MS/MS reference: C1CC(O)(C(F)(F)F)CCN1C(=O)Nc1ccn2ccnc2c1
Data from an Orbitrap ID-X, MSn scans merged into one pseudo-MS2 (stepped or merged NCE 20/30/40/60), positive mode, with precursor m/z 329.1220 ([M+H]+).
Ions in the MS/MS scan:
strong (>30%): 160.0506 [C8H6N3O+]
medium (5-30%): 76.0181 82.0287 [C4H4NO+] 105.0447 119.0240 137.0346 329.1223 [C14H16F3N4O2+]
weak (<5%): 64.0181 [C4H2N+] 91.0290 117.0448 [C7H5N2+] 118.0526 [C7H6N2+]
